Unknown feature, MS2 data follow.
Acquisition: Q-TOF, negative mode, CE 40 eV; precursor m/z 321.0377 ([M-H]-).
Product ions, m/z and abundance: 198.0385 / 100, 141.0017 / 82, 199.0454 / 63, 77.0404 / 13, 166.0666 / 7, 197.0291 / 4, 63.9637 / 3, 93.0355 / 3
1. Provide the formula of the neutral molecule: C14H14N2O3S2
2. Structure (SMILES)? NC(=O)CSc1ccccc1NS(=O)(=O)c1ccccc1
